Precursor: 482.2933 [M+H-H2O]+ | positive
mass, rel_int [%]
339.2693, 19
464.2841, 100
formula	C26H45NO6S
fragments	464.2841 C26H42NO4S+, 339.2693 C24H35O+
neutral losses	H2O (water) to 464.2841
class	Bile acids, alcohols and derivatives
smiles	N(CCS(=O)(=O)O)C(=O)CCC(C)C1CCC2C3C(O)CC4CC(O)CCC4(C)C3CCC12C
instrument	Orbitrap ID-X
collision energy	15% (normalized)
